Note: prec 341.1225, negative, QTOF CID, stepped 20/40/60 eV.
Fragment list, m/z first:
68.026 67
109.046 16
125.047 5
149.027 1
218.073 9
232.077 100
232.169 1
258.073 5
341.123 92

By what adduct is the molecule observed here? [M-H]-. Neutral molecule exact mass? 342.1292. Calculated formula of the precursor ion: C18H15F2N4O-. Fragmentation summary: 232.077 C16H10NO-, 109.046 C7H6F-, 68.026 C2H2N3-. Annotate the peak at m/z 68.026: C2H2N3-. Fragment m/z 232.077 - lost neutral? C2H5F2N3. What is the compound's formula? C18H16F2N4O. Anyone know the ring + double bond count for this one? 12. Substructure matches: amide; benzene ring; aryl fluoride. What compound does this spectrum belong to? N-[1,2-bis(3-fluorophenyl)ethyl]-2-(1H-1,2,4-triazol-1-yl)acetamide. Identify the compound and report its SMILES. O=C(Cn1cncn1)NC(Cc1cccc(F)c1)c1cccc(F)c1.
